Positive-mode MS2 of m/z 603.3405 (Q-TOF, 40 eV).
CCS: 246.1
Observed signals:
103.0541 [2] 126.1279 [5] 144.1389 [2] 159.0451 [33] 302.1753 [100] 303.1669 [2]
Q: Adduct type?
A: [2M+H]+
Q: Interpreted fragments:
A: 302.1753 C18H24NO3+, 159.0451 C10H7O2+, 126.1279 C8H16N+
Q: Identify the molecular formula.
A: C18H23NO3
Q: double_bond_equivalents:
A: 8
Q: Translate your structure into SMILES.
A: CCCC1(CO)CCN(C(=O)c2c(C)oc3ccccc23)C1
